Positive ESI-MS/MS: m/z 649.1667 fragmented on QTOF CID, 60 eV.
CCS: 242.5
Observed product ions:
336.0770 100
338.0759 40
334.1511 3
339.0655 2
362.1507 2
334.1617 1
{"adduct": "[2M+Na]+", "formula": "C15H17ClFNO3", "fragments": "336.0770 C15H17ClFNNaO3+"}
